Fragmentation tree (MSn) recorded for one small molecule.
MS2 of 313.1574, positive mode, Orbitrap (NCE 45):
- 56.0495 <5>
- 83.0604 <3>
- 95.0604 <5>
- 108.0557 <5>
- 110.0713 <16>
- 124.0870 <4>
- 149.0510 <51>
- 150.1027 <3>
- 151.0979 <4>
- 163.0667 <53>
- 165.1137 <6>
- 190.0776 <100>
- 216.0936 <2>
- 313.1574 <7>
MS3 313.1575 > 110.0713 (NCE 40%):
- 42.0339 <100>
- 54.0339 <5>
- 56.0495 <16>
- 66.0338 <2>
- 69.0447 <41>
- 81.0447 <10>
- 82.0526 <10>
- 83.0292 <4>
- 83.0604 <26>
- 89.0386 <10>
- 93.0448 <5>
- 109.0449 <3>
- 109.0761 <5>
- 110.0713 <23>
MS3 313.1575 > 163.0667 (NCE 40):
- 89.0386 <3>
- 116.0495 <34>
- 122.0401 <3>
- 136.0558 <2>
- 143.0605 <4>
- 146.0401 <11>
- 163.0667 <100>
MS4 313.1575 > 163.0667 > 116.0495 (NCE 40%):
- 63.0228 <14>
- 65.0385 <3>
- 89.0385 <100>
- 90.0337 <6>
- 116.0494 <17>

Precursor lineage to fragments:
C16H18FN6+ -(C11H10FN3)-> C5H8N3+
Adduct	[M+H]+
Formula	C16H17FN6
Name	8-fluoro-4-[4-(1-methyl-1H-pyrazol-4-yl)piperazin-1-yl]quinazoline
Smiles	Cn1cc(N2CCN(c3ncnc4c(F)cccc34)CC2)cn1
